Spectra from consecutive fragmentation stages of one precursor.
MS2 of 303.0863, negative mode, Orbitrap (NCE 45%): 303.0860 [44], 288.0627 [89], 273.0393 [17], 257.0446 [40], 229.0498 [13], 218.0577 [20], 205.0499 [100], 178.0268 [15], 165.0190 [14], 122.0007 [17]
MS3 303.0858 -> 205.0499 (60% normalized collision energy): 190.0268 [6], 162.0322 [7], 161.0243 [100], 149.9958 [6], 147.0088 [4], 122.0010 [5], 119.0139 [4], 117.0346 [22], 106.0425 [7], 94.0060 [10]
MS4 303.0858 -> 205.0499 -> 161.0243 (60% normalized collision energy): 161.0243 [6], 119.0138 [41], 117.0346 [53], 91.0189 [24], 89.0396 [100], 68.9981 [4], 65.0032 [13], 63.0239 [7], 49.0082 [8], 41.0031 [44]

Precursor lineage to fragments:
C16H15O6- -(C5H6O2)-> C11H9O4- -(C2H4O)-> C9H5O3-
{"adduct": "[M-H]-", "formula": "C16H16O6", "class": "Organoheterocyclic compounds > Benzofurans", "smiles": "COC1=CC(=O)CC(C)C12Oc1cc(OC)cc(O)c1C2=O"}
